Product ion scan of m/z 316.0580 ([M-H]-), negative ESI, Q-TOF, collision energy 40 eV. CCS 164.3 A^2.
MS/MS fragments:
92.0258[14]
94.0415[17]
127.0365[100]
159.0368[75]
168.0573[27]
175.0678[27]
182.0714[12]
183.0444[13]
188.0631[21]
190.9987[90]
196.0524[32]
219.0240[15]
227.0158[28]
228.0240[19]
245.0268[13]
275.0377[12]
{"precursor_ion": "C12H12F2N3O3S-", "fragments": "228.0240 C11H6N3OS-, 190.9987 C7H5F2O2S-, 127.0365 C7H5F2-, 94.0415 C4H4N3-, 92.0258 C4H2N3-", "formula": "C12H13F2N3O3S", "rdbe": "7", "groups": "alcohol, aniline nitrogen, sulfonamide, benzene ring, pyrazole", "smiles": "O=S(=O)(Nc1cnn(CCO)c1)c1ccccc1C(F)F", "name": "2-(difluoromethyl)-N-[1-(2-hydroxyethyl)-1H-pyrazol-4-yl]benzene-1-sulfonamide"}
